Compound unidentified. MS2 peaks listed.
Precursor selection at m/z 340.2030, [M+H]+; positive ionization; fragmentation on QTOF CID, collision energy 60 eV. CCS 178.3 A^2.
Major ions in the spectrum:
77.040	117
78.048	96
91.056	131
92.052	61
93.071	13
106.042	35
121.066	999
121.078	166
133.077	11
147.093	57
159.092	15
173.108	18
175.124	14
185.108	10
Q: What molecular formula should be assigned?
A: C20H25N3O2
Q: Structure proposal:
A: COc1ccc(CNC(=O)C2CCN(c3cc(C)ccn3)CC2)cc1
